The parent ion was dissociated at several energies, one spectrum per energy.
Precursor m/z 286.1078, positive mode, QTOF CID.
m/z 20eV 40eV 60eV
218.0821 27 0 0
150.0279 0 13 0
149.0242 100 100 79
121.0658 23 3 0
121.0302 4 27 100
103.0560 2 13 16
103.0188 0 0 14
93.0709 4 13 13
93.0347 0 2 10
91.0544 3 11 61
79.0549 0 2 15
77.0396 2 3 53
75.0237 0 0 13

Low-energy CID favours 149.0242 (C8H5O3+), whereas high-energy CID favours 121.0302 (C7H5O2+).
1. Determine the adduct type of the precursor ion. [M+H]+
2. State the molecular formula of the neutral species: C16H15NO4
3. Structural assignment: O=C(O)c1ccc(C(=O)N2CCCC2c2ccco2)cc1
